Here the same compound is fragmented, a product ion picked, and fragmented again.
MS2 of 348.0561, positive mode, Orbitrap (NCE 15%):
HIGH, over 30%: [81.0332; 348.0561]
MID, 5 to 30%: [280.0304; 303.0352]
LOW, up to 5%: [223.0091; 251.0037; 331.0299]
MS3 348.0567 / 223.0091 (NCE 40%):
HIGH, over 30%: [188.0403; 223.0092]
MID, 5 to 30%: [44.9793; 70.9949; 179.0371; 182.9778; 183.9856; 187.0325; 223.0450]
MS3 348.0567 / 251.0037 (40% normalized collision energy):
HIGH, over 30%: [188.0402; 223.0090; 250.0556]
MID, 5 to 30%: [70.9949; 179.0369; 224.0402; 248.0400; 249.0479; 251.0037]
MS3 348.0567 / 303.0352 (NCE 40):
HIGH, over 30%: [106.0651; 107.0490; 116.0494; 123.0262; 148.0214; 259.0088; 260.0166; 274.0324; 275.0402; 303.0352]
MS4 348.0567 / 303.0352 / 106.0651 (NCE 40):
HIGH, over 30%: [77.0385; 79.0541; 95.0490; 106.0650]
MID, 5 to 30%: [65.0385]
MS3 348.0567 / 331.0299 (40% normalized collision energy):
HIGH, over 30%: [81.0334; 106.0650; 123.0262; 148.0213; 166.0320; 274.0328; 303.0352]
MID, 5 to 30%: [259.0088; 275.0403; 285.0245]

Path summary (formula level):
C16H15ClN3O2S+, minus C6H7NO2 gives C10H8ClN2S+
C16H15ClN3O2S+, minus C5H7NO gives C11H8ClN2OS+
C16H15ClN3O2S+, minus CH3NO gives C15H12ClN2OS+
C16H15ClN3O2S+, minus H3N gives C16H12ClN2O2S+
What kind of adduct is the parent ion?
[M+H]+
Deduce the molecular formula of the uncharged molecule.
C16H14ClN3O2S
Translate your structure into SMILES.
O=C(Cc1csc(Nc2cccc(Cl)c2)n1)NCc1ccco1
